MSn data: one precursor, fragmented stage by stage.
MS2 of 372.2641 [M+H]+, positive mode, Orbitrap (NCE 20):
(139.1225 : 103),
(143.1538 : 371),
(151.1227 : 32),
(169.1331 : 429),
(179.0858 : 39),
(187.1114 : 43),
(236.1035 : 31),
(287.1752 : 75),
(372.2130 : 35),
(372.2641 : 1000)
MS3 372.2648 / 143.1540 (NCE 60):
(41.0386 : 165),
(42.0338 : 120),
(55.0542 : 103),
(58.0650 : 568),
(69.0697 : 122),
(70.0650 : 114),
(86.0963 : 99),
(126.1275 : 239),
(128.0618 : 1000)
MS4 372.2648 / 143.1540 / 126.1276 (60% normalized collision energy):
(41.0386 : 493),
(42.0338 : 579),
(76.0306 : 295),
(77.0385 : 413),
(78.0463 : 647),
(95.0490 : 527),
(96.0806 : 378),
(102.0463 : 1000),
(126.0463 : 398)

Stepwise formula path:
C22H34N3O2+, minus C14H15NO2 gives C8H19N2+, minus H3N gives C8H16N+
1. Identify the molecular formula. C22H33N3O2
2. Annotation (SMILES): CC(CN1CCCCC1)NC(=O)NC1c2ccccc2CC12CCOCC2
